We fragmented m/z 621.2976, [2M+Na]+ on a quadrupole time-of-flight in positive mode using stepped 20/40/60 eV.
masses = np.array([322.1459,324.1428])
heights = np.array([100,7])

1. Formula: C15H25NO3S
2. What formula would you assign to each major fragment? 322.1459 C15H25NNaO3S+
